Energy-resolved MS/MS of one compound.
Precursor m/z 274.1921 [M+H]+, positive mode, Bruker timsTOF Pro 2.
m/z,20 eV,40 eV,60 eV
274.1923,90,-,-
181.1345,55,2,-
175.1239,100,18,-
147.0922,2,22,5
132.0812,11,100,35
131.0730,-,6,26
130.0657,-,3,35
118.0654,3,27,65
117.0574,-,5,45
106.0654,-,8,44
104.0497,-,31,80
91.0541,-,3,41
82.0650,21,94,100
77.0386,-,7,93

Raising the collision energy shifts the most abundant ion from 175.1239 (C11H15N2+) to 82.0650 (C5H8N+).
Question: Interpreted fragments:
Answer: 181.1345 C10H17N2O+; 175.1239 C11H15N2+; 147.0922 C9H11N2+; 132.0812 C9H10N+; 131.0730 C9H9N+; 130.0657 C9H8N+; 118.0654 C8H8N+; 117.0574 C8H7N+
Question: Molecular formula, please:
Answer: C16H23N3O
Question: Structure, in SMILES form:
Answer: O=C(CN1CCC(Nc2ccccc2)C1)NCC1CC1
